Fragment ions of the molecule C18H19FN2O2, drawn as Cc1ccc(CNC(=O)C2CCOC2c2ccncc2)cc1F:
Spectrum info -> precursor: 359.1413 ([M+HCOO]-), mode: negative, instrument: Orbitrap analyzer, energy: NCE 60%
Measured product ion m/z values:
W [≤ 5 %]: m/z 41.0028 [C2HO-], 109.0454 [C7H6F-], 136.0562 [C8H7FN-]
M [5–30 %]: m/z 118.0657 [C8H8N-]
S [> 30 %]: m/z 44.9977, 120.0450 [C7H6NO-]
